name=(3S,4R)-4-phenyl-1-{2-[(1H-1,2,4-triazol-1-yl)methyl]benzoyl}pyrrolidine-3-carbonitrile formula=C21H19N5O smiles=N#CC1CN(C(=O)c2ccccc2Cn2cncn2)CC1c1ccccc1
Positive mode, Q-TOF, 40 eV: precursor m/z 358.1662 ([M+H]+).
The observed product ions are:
# small peaks [below 5%]
118.0417 156.0814 [C11H10N+] 159.0560
# mid-size peaks [5-30%]
91.0544 [C7H7+] 119.0496 [C8H7O+] 129.0706 [C10H9+] 134.0606 [C8H8NO+] 186.0668 [C10H8N3O+]
# big peaks [above 30% of base peak]
146.0607 [C9H8NO+] 289.1342 [C19H17N2O+]
CCS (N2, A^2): 182.4
